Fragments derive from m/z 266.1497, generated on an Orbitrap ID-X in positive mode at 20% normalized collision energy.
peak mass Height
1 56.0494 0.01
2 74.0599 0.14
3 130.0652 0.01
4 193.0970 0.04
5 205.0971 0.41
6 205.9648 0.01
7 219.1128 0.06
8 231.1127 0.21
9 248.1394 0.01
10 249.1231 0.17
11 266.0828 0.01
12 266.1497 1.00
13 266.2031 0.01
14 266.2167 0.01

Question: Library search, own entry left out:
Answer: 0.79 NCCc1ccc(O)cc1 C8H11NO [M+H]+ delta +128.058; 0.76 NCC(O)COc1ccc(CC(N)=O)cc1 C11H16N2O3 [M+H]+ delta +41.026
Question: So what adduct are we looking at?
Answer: [M+H]+
Question: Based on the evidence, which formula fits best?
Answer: C13H19N3O3
Question: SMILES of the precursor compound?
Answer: NCC(O)CNc1ccc(N2CCOCC2=O)cc1
